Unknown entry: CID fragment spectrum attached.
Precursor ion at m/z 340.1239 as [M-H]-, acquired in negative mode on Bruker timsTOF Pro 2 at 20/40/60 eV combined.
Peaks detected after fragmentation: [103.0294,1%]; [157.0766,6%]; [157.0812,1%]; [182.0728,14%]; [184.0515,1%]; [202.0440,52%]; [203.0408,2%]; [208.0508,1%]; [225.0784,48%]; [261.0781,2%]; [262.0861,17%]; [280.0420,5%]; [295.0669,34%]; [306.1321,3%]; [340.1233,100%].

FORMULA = C17H19N5OS
SMILES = CN(C)Cc1csc(NC(=O)c2cccn2Cc2ccncc2)n1
